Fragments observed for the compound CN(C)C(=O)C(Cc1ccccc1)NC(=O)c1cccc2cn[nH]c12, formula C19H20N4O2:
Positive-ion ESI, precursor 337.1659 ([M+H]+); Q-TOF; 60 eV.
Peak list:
MAJOR: 145.040 [C8H5N2O+] / 117.046 [C7H5N2+] / 90.035
MODERATE: 146.037 / 146.048 [C8H6N2O+]
Ion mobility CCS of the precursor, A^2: 177.0
